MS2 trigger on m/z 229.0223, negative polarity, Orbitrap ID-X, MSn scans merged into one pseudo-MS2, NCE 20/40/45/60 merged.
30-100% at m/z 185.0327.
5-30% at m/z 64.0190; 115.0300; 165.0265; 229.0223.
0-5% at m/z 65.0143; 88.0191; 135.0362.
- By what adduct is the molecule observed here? [M-H]-
- Best-fit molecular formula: C9H5F3N2O2
- Structure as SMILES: O=C(O)c1ccc2nc(C(F)(F)F)[nH]c2c1
